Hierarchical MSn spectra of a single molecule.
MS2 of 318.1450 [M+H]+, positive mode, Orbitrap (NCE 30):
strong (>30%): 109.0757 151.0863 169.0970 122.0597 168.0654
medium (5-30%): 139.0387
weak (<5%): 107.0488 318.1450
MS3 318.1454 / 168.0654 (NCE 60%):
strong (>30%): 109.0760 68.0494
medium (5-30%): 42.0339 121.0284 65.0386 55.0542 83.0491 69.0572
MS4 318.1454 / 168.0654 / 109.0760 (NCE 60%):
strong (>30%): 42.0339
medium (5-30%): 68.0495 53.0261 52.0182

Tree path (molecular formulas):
C16H20N3O4+, minus C8H10N2O gives C8H10NO3+
{"formula": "C16H19N3O4", "smiles": "Cc1nn(C)cc1CCC(=O)N1CCc2occc2C1C(=O)O"}
